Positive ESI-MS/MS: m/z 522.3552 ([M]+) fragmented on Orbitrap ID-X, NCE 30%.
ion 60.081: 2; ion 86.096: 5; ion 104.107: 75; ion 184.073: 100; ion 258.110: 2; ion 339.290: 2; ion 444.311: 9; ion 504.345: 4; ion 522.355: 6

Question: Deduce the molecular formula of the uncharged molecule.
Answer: C26H53NO7P+
Question: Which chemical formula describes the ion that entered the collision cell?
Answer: C26H53NO7P+
Question: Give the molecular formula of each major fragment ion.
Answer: 504.345 C26H51NO6P+, 184.073 C5H15NO4P+, 104.107 C5H14NO+, 86.096 C5H12N+
Question: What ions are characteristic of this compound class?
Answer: 184.073 = phosphocholine head group; 104.107 = choline
Question: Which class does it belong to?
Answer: Lipids and lipid-like molecules / Glycerophospholipids
Question: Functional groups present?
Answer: ester, alcohol, quaternary ammonium, phosphate, long alkyl chain
Question: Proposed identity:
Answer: 1-Oleoylglycerophosphocholine
Question: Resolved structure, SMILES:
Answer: CCCCCCCCC=CCCCCCCCC(=O)OCC(O)COP(=O)(O)OCC[N+](C)(C)C
